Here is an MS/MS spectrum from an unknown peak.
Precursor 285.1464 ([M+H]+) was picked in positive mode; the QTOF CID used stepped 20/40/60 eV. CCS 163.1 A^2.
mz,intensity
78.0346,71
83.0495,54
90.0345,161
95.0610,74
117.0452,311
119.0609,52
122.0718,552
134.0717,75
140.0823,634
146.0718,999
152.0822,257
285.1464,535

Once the [M+H]+ adduct is accounted for, M = 285.1464 - 1.0073 = 284.1391 Da.
Filtering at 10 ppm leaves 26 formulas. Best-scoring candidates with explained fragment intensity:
C16H19F3O +1.1 ppm, 60%
C14H16N6O +2.0 ppm, 100%
C11H17FN6O2 -2.0 ppm, 100%
C12H21N4O2P -3.8 ppm, 100%
C11H20N6OS -9.9 ppm, 100%
Tied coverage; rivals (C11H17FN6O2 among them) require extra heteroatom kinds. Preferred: C14H16N6O, +2.0 ppm, RDBE 10.
Observed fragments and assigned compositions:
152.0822 C7H10N3O+, loss of C7H7N3
146.0718 C8H8N3+, loss of C6H9N3O
140.0823 C6H10N3O+, loss of C8H7N3
122.0718 C6H8N3+, loss of C8H9N3O
117.0452 C7H5N2+, loss of C7H12N4O
Candidate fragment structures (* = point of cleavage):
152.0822 *CC1CCOC1c1ncn[nH]1
146.0718 *CNc1ccc(C)c(C#N)n1
140.0823 *C1CCOC1c1ncn[nH]1
117.0452 *c1ccc(C)c(C#N)n1
What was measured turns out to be N#Cc1nc(NCC2CCOC2c2ncn[nH]2)ccc1C, i.e. C14H16N6O.
